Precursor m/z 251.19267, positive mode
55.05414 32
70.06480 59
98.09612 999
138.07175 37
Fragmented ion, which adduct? [M+H-2H2O]+
Deduce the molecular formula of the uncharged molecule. C13H27BN2O4
Which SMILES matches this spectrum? NC(CCCCB(O)O)(CCN1CCCCC1)C(=O)O
What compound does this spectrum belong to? Arginase inhibitor 1
MS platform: Orbitrap ID-X
Collision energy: NCE 60%
